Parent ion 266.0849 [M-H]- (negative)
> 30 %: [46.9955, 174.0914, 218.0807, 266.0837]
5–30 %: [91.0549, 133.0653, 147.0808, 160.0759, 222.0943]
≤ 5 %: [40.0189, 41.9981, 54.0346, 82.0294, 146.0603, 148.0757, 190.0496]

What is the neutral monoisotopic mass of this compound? 267.0929. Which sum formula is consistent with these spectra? C13H17NO3S. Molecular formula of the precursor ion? C13H16NO3S-. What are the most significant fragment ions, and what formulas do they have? 222.0943 C12H16NOS-; 218.0807 C12H12NO3-; 174.0914 C11H12NO-; 160.0759 C10H10NO-; 147.0808 C10H11O-; 133.0653 C9H9O-; 91.0549 C7H7-; 46.9955 CH3S-. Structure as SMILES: CSCCC(NC(=O)c1ccc(C)cc1)C(=O)O. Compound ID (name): methyl-N-(4-methylbenzoyl)homocysteine. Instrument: Orbitrap ID-X, MSn scans merged into one pseudo-MS2. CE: stepped or merged NCE 20/30/40/60.
